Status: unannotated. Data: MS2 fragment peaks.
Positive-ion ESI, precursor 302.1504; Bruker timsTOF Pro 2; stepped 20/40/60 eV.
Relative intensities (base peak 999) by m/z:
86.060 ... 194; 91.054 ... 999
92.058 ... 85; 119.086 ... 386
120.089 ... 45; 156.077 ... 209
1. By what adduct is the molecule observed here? [M+H]+
2. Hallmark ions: 91.054 = benzyl/tropylium
3. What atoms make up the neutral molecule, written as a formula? C16H19N3O3
4. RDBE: 9
5. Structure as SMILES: CCC(C(=O)N1CCOCC1c1ncon1)c1ccccc1
